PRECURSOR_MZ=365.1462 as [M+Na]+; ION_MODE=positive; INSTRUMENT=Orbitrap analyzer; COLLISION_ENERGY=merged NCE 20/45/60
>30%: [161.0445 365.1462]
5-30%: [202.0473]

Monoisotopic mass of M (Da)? 342.1580. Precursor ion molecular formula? C19H22N2NaO4+. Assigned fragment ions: 202.0473 C9H9NNaO3+; 161.0445 C7H8NNaO2+. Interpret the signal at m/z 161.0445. C7H8NNaO2+. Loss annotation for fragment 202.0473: C10H13NO. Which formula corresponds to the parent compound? C19H22N2O4. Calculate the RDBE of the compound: 10. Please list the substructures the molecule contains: amide, methoxy, benzene ring, pyridine, morpholine. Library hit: 5-methoxy-2-methyl-1-[2-oxo-2-(2-phenylmorpholin-4-yl)ethyl]pyridin-4(1H)-one. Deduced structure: c1(C2CN(C(=O)Cn3cc(OC)c(=O)cc3C)CCO2)ccccc1.
